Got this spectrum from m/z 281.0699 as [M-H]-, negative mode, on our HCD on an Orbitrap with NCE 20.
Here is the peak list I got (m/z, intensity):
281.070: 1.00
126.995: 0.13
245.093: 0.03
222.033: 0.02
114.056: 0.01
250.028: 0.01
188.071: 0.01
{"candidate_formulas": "C13H15ClN2O3 (+0.2 ppm), C12H15N2O4P (+0.8 ppm), C8H12F2N4O5 (-1.4 ppm), C7H16ClN6O2P (+3.9 ppm); 17 CHNOPSFCl formulas within 5 ppm", "formula": "C13H15ClN2O3", "fragments": "126.995 C6H4ClO-", "smiles": "CNC(=O)C1CCCN1C(=O)c1ccc(O)c(Cl)c1"}
